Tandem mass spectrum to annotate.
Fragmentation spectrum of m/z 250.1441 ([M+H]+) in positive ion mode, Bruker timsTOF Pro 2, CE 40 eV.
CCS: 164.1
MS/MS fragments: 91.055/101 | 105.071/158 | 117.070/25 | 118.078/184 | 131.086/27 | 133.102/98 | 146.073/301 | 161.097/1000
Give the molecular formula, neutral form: C14H19NO3
Top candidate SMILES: CC(C)(C)c1ccc(C(=O)NCCC(=O)O)cc1
Name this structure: 3-[(4-tert-butylphenyl)formamido]propanoic acid
